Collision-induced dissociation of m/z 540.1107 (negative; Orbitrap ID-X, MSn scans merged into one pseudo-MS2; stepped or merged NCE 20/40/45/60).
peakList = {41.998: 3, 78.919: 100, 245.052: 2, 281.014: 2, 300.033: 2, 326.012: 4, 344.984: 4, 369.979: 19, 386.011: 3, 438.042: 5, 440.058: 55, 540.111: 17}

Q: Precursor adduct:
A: [M-H]-
Q: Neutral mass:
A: 541.1176
Q: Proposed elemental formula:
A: C27H26BrF2N3O2
Q: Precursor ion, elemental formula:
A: C27H25BrF2N3O2-
Q: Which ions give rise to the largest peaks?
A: 440.058 C22H17BrF2N3-, 438.042 C22H15BrF2N3-, 386.011 C18H11BrF2N3-, 369.979 C17H7BrF2N3-, 344.984 C16H8BrF2N2-, 78.919 Br-, 41.998 CNO-
Q: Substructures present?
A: carbamate, benzene ring, pyrrolidine, imidazole, aryl bromide
Q: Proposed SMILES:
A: CC(C)(C)OC(=O)N1CC2(CC2)CC1c1ncc(-c2ccc3c(c2)C(F)(F)c2cc(Br)ccc2-3)[nH]1
